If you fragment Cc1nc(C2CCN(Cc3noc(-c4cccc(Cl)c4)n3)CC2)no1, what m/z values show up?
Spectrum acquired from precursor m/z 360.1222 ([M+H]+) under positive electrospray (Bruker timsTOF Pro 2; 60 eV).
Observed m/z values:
MINOR, up to 5%: [92.049	78.034	123.092	81.058]
INTERMEDIATE, 5 to 30%: [95.061	96.081	85.040	111.000	121.077	138.103	94.066	80.050	138.995	109.076]
DOMINANT, over 30%: [137.072	180.115]
CCS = 186.4
